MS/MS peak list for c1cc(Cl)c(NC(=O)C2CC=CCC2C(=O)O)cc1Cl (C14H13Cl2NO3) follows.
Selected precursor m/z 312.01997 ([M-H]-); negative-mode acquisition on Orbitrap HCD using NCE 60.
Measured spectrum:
107.04920	151
123.99480	125
159.97122	999
